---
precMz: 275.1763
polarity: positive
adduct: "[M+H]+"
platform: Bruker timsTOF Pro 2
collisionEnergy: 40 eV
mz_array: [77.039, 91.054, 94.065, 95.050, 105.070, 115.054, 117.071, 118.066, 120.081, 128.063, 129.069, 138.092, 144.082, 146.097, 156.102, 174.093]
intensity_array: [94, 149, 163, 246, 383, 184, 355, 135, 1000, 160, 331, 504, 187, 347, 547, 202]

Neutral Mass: 274.1681
Precursor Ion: C16H23N2O2+
Fragments: 156.102 C8H14NO2+, 146.097 C10H12N+, 138.092 C8H12NO+, 129.069 C10H9+, 120.081 C8H10N+, 117.071 C9H9+, 105.070 C8H9+, 95.050 C6H7O+
Formula: C16H22N2O2
Rdbe: 7
Groups: amide; alcohol; secondary amine; benzene ring; piperazine
Smiles: O=C(C(O)C1CCC1)N1CCNC(c2ccccc2)C1
